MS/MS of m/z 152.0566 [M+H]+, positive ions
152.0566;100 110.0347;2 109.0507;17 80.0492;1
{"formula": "C5H5N5O", "fragments": "109.0507 C4H5N4+", "smiles": "Nc1nc(=O)n2ccnc2[nH]1", "instrument": "Orbitrap ID-X", "collision_energy": "NCE 20%"}
